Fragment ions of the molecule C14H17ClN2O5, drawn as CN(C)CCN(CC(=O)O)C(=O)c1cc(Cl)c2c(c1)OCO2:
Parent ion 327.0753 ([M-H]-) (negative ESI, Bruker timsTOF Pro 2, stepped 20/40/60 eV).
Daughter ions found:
mz <- c(119.038, 124.979, 154.992, 182.001, 189.104, 194.001, 195.008, 210.033, 211.004, 212.012, 217.097, 238.028, 253.075, 265.077, 283.085, 327.074)
intensity <- c(66, 148, 93, 92, 75, 67, 123, 76, 132, 406, 176, 132, 317, 71, 231, 1000)
assignment <- c(NA, "C6H2ClO-", "C7H4ClO2-", "C8H5ClNO2-", "C11H13N2O-", "C9H5ClNO2-", NA, "C10H9ClNO2-", NA, "C9H7ClNO3-", "C12H13N2O2-", "C11H9ClNO3-", "C12H14ClN2O2-", "C13H14ClN2O2-", "C13H16ClN2O3-", "C14H16ClN2O5-")
